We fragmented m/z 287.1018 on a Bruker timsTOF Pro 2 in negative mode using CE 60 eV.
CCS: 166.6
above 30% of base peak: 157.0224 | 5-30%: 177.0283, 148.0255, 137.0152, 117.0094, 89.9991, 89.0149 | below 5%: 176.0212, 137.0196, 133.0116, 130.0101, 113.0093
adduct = [M-H]-
formula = C13H15F3N2O2
smiles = O=C(Nc1cc(C(F)(F)F)c[nH]c1=O)C1CCCCC1
